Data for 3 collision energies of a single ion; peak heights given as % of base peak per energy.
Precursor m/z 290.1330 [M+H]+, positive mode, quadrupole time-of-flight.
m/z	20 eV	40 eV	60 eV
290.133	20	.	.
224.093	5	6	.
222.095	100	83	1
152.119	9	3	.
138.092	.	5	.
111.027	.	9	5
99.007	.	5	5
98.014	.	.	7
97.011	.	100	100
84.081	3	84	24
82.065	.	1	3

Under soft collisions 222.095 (C12H16NOS+) leads; under hard collisions 97.011 (C5H5S+) leads.
Exercise: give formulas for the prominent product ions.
222.095 C12H16NOS+, 97.011 C5H5S+, 84.081 C5H10N+
Assigned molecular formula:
C15H19N3OS
Identified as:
1-{2-[(1H-pyrazol-1-yl)methyl]pyrrolidin-1-yl}-3-(thiophen-3-yl)propan-1-one
Resolved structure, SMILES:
O=C(CCc1ccsc1)N1CCCC1Cn1cccn1
